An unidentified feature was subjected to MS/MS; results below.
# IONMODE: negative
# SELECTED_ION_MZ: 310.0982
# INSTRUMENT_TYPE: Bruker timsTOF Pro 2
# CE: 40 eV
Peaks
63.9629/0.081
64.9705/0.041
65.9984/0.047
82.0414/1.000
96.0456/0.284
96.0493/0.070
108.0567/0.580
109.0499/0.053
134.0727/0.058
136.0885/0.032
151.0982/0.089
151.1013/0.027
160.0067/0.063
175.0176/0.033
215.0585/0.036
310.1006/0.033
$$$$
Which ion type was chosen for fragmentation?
[M-H]-
Key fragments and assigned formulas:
151.0982 C7H11N4-, 108.0567 C5H6N3-, 96.0456 C5H6NO-, 82.0414 C3H4N3-, 63.9629 O2S-
Deduce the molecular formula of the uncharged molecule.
C12H17N5O3S
Determine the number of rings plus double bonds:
7
Candidate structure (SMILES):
Cc1nc2n(n1)CCCC2NS(=O)(=O)c1c(C)noc1C
